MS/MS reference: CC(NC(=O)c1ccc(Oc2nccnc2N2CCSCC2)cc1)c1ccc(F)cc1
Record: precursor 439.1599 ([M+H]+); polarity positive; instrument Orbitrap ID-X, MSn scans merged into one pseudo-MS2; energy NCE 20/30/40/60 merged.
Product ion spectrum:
+, 0-5%: 171.0792 [C10H9N3+],200.0819 [C11H10N3O+] | ++, 5-30%: 51.0229 [C4H3+],75.0228 [C6H3+],95.0490 [C6H7O+],105.0446 [C6H5N2+],153.0355,243.0875 [C12H11N4O2+],257.1031 [C13H13N4O2+],289.0754 [C13H13N4O2S+],300.0801 [C15H14N3O2S+],439.1600 [C23H24FN4O2S+] | +++, 30-100%: 77.0384 [C6H5+],103.0541 [C8H7+],123.0603 [C8H8F+],317.1066 [C15H17N4O2S+]
